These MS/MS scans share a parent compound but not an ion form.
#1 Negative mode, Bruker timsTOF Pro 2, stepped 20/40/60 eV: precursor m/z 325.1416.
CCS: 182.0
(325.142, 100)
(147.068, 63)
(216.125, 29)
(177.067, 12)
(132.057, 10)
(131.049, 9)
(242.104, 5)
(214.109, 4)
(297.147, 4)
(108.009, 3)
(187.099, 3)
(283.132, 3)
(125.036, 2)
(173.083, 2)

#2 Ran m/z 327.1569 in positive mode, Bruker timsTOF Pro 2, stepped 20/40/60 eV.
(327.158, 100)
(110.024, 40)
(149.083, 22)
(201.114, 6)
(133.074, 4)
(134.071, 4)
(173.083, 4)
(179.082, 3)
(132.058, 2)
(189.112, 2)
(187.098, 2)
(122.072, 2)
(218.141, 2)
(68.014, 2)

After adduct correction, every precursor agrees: 326.1489 from 325.1416 as [M-H]-; 326.1496 from 327.1569 as [M+H]+.
What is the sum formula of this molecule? C16H18N6O2
Label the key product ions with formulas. from the [M+H]+ precursor, 201.114 C11H13N4+, 173.083 C9H9N4+, 149.083 C7H9N4+, 134.071 C7H8N3+, 110.024 C5H4NO2+
Structure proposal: Cc1cn2nc(NC3CCN(C(=O)c4ncoc4C)C3)ccc2n1
